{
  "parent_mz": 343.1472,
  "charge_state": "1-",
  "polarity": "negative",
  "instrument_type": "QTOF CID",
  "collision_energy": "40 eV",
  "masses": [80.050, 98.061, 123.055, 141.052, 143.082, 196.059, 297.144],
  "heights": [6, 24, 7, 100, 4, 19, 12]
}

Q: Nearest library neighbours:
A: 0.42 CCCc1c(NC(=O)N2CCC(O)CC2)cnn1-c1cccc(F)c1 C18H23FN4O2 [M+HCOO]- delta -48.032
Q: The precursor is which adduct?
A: [M+HCOO]-
Q: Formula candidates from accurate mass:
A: C15H20F2N2O2 (-1.0 ppm), C10H18N8O3 (-4.0 ppm), C13H25F2O3P (-6.5 ppm); 26 CHNOPSFCl formulas within 10 ppm
Q: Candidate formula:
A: C15H20F2N2O2
Q: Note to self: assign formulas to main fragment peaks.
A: 297.144 C15H19F2N2O2-; 196.059 C10H8F2NO-; 143.082 C6H11N2O2-; 141.052 C8H7F2-; 123.055 C6H7N2O-; 98.061 C5H8NO-; 80.050 C5H6N-
Q: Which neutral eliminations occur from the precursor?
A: CH2O2 (formic acid from the adduct) to 297.144
Q: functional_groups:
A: alcohol, urea, benzene ring, pyrrolidine, aryl fluoride
Q: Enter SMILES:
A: c1cc(F)c(F)cc1C(C)CNC(=O)N1CCCC1CO
